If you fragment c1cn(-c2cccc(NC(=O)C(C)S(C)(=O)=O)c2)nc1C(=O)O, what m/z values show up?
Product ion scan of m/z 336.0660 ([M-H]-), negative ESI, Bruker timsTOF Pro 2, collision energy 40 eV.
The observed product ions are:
78.9858 24 CH3O2S-
91.9942 9
107.0175 29 C3H7O2S-
130.0538 3
133.0411 41
156.0562 3 C9H6N3-
157.0410 14 C9H5N2O-
157.0643 4
158.0722 7 C9H8N3-
169.0777 3
171.0568 2 C10H7N2O-
184.0518 100 C10H6N3O-
197.0597 9
212.0831 25 C12H10N3O-
Ion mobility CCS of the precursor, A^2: 180.2
